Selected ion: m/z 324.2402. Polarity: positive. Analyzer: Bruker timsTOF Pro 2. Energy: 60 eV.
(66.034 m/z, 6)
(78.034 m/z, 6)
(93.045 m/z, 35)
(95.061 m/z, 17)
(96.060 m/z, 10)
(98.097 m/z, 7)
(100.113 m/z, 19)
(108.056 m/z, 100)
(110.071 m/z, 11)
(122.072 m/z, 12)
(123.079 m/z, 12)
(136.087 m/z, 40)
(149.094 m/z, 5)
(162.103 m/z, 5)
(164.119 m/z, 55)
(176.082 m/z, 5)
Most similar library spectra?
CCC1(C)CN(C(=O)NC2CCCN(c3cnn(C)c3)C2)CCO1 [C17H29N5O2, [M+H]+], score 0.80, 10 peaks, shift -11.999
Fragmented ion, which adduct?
[M+H]+
Formulas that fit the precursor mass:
C16H29N5O2 (+2.5 ppm), C13H33N5O2S (-8.0 ppm), C21H29N3 (-10.0 ppm); 9 CHNOPSFCl formulas within 10 ppm
Chemical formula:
C16H29N5O2
In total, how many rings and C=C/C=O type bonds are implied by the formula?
5
SMILES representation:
CCN(CC(C)(C)O)C(=O)NC1CCCN(c2cnn(C)c2)C1
